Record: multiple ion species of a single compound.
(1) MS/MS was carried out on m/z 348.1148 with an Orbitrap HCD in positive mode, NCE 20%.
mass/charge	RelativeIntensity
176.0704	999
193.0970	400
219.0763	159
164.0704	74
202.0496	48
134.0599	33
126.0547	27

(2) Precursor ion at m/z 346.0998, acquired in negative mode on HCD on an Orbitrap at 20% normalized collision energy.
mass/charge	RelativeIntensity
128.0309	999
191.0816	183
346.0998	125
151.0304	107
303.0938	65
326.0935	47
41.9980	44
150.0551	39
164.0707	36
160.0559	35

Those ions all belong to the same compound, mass 347.1075 from 348.1148 as [M+H]+, 347.1071 from 346.0998 as [M-H]-.
Formula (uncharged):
C17H15F2N3O3
Peak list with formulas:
from the [M+H]+ precursor, 219.0763 C11H11N2O3+; 202.0496 C11H8NO3+; 193.0970 C10H13N2O2+; 176.0704 C10H10NO2+; 164.0704 C9H10NO2+
Top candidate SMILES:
c1ccc(F)c(NC(=O)NCc2ccc(-c3c(C)noc3C)o2)c1F
